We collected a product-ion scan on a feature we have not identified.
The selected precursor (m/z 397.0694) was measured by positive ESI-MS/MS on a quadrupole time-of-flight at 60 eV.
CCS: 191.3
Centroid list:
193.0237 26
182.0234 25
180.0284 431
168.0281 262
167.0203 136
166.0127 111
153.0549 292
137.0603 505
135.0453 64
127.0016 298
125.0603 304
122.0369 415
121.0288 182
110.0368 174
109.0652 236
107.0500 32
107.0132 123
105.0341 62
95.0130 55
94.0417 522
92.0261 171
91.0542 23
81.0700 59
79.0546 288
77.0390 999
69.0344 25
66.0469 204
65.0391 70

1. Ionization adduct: [M+H]+
2. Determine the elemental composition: C17H17FN2O4S2
3. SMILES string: COc1ccc(S(=O)(=O)NCCc2nc3cc(F)ccc3s2)cc1OC
